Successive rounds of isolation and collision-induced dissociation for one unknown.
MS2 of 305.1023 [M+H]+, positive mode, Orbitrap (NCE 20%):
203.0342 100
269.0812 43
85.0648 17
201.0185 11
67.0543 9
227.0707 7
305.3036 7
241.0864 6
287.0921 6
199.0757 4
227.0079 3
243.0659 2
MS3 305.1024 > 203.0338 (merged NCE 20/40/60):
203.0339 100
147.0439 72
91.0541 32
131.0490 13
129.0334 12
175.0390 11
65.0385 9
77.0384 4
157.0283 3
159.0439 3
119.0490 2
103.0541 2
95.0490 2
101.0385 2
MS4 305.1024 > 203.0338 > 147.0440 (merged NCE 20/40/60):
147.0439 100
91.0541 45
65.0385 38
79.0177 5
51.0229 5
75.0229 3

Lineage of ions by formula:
C16H17O6+ -(C5H10O2)-> C11H7O4+ -(C2O2)-> C9H7O2+
{"formula": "C16H16O6", "class": "Furanocoumarins", "np_class": "Shikimates and Phenylpropanoids; Coumarins", "smiles": "CC(C)(O)C(O)COc1c2occc2cc2ccc(=O)oc12", "name": "Heraclenol"}
